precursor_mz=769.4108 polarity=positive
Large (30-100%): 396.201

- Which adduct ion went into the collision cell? [2M+Na]+
- Elemental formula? C19H27N5O3
- Instrument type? Bruker timsTOF Pro 2
- Collision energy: 40 eV
- CCS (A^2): 273.8
